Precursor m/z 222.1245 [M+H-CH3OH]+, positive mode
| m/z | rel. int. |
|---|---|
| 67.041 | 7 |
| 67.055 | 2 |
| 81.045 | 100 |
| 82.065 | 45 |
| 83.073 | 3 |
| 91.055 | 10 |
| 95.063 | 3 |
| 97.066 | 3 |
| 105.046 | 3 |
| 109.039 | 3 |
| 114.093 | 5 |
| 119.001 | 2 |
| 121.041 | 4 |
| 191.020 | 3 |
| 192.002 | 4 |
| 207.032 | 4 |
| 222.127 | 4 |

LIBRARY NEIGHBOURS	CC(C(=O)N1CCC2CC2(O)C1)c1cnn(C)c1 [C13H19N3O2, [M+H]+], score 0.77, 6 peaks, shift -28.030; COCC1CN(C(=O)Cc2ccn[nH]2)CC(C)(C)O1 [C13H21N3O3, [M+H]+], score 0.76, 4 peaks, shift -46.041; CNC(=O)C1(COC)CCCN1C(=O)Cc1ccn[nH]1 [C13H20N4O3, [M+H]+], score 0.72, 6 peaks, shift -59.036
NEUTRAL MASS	253.1426
FORMULA	C12H19N3O3
FRAGMENTS	121.041 C6H5N2O+; 114.093 C6H12NO+; 82.065 C5H8N+; 81.045 C4H5N2+; 67.041 C4H5N+
GROUPS	amide, methoxy, pyrrolidine, pyrazole
SMILES	COCC1CC(OC)CN1C(=O)Cc1ccn[nH]1
INSTRUMENT	Bruker timsTOF Pro 2
COLLISION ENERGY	40 eV
CCS	144.0
